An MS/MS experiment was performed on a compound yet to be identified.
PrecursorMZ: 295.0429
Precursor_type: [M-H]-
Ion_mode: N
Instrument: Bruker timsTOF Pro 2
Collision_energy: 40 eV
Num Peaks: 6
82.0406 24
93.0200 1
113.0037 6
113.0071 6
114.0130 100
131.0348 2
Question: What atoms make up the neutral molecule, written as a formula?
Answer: C12H13ClN4OS
Question: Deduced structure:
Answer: Cn1cnnc1SCC(=O)NCc1ccc(Cl)cc1
